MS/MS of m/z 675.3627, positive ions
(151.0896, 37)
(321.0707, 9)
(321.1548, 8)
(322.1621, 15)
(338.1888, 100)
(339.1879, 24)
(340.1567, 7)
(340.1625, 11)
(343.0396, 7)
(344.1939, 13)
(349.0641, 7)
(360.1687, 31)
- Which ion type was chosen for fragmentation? [2M+H]+
- Formula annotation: C20H23N3O2
- Elucidated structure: Cc1ccccc1C1(CNC(=O)NC(C(N)=O)c2ccccc2)CC1
- Record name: 2-[({[1-(2-methylphenyl)cyclopropyl]methyl}carbamoyl)amino]-2-phenylacetamide
- Which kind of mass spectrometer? Bruker timsTOF Pro 2
- Collision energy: 20 eV
- CCS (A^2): 249.0
